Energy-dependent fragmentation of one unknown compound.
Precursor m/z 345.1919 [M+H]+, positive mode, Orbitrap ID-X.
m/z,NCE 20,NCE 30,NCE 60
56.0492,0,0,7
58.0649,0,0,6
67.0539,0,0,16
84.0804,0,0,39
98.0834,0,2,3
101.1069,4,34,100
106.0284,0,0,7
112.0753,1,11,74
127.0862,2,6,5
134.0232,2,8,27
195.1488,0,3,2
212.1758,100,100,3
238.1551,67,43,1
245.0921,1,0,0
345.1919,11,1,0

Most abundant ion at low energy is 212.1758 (C11H22N3O+); at high energy it is 101.1069 (C5H13N2+).
1. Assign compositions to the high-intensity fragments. 238.1551 C12H20N3O2+, 212.1758 C11H22N3O+, 134.0232 C7H4NO2+, 112.0753 C6H10NO+, 101.1069 C5H13N2+, 84.0804 C5H10N+, 67.0539 C5H7+
2. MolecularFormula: C18H24N4O3
3. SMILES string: CN1CCN(C(=O)C2CCN(C(=O)c3cc4occc4[nH]3)CC2)CC1
